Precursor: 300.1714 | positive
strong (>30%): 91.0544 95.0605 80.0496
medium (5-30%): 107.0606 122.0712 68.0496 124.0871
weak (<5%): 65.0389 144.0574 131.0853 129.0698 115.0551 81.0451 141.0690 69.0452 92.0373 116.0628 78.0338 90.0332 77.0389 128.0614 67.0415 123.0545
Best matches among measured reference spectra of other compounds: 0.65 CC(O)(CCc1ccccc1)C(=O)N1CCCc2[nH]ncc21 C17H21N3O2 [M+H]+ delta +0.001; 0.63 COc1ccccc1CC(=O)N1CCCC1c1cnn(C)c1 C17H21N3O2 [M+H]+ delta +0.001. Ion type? [M+H]+. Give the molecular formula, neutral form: C17H21N3O2. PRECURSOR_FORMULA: C17H22N3O2+. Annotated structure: CC(O)(CCc1ccccc1)C(=O)N1CCc2[nH]ncc2C1. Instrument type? Bruker timsTOF Pro 2. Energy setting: 60 eV. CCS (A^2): 168.2.
